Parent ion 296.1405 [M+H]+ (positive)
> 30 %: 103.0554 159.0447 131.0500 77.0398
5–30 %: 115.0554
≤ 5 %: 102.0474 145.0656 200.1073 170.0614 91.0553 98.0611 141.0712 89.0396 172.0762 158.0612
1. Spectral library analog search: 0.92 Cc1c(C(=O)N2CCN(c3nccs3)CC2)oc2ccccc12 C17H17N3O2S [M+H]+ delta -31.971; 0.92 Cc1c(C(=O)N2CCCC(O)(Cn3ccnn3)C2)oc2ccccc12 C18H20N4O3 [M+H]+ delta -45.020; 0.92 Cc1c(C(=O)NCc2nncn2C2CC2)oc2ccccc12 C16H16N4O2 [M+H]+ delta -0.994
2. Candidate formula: C17H17N3O2
3. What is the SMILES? O=C(c1oc2ccccc2c1Cn1cccn1)N1CCCC1
4. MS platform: Bruker timsTOF Pro 2
5. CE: 60 eV
6. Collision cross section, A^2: 167.5
